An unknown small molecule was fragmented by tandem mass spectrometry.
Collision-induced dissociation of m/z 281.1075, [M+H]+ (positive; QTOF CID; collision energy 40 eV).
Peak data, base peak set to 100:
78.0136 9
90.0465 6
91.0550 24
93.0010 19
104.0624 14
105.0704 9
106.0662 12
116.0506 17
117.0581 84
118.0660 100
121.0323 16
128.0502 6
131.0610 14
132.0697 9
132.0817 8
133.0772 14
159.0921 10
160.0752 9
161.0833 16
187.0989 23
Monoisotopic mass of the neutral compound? 280.0994. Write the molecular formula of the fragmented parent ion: C12H17N4O2S+. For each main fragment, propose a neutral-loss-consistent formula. 187.0989 C10H11N4+; 161.0833 C8H9N4+; 121.0323 C4H9O2S+; 93.0010 C2H5O2S+; 91.0550 C7H7+; 90.0465 C7H6+. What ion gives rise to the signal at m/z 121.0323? C4H9O2S+. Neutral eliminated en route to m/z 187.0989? C2H6O2S. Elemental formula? C12H16N4O2S. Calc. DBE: 7. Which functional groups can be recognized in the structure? sulfone, benzene ring. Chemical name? 2-[2-(ethanesulfonyl)ethyl]-5-(2-methylphenyl)-2H-1,2,3,4-tetrazole. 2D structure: CCS(=O)(=O)CCn1nnc(-c2ccccc2C)n1.
